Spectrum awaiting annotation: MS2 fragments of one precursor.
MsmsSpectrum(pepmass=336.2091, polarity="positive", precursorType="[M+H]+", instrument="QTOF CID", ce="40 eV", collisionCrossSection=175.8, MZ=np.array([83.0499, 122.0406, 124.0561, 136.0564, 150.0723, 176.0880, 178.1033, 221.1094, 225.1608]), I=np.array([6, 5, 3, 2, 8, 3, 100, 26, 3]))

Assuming [M+H]+, subtracting the adduct gives 336.2091 - 1.0073 = 335.2018 Da for the neutral.
How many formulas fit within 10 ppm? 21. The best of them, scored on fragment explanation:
C18H26FN3O2 +2.7 ppm, 100%
C11H23F2N9O +7.3 ppm, 22%
C13H29N5O3S +8.1 ppm, 95%
C16H34NO2PS -8.8 ppm, 76%
C23H26FN -9.3 ppm, 78%
Consensus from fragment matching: C18H26FN3O2 (+2.7 ppm error, RDBE 7).
Fragment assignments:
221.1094 C12H14FN2O+, loss of C6H13NO
178.1033 C11H13FN+, loss of C7H14N2O2
150.0723 C9H9FN+, loss of C9H18N2O2
122.0406 C7H5FN+, loss of C11H22N2O2
83.0499 C5H7O+, loss of C13H20FN3O
Substructure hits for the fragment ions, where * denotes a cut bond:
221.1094 *C(=O)NC1CCCN(c2ccccc2F)C1
178.1033 *C1CCCN(c2ccccc2F)C1
83.0499 *CC1CCOC1
These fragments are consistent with 1-[1-(2-fluorophenyl)piperidin-3-yl]-3-methyl-3-[(oxolan-3-yl)methyl]urea, C18H26FN3O2 (C1CC(NC(=O)N(C)CC2CCOC2)CN(c2ccccc2F)C1).
